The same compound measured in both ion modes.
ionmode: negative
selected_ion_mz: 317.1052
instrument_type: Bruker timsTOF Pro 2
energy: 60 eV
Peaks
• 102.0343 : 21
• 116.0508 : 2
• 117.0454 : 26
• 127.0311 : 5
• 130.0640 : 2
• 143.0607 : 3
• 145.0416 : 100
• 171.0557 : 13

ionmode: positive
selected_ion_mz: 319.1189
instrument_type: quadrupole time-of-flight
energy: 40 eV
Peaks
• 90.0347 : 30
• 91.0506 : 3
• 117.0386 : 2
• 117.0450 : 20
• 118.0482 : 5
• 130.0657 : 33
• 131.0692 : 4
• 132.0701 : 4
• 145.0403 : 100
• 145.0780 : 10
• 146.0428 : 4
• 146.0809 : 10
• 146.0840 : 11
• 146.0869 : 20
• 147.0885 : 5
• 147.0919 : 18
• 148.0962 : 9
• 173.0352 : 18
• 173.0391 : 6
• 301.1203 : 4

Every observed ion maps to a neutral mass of 318.1125 from 317.1052 as [M-H]-; 318.1116 from 319.1189 as [M+H]+.
Molecular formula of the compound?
C18H14N4O2
Fragment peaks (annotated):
from the [M-H]- precursor, 171.0557 C10H7N2O-, 145.0416 C8H5N2O-, 127.0311 C8H3N2-, 117.0454 C7H5N2-
Assigned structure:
Cc1cc2cc(NC(=O)c3n[nH]c(=O)c4ccccc34)ccc2[nH]1
